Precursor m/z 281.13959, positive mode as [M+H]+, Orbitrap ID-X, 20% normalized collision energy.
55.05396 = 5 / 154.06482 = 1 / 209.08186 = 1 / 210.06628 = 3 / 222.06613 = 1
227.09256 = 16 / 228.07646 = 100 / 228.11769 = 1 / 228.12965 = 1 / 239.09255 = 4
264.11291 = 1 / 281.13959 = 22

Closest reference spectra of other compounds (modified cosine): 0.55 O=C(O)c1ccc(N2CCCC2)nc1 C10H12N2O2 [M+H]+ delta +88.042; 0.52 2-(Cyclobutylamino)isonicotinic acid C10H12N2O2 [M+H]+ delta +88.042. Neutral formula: C16H16N4O. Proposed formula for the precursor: C16H17N4O+. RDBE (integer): 11.
